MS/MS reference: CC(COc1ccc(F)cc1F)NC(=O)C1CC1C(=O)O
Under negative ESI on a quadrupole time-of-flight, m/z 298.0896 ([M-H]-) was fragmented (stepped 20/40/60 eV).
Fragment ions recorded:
big peaks, over 30%: 129.016 [C6H3F2O-]
mid-size peaks, 5 to 30%: 89.004; 109.010 [C6H2FO-]; 168.067 [C8H10NO3-]
CCS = 167.1
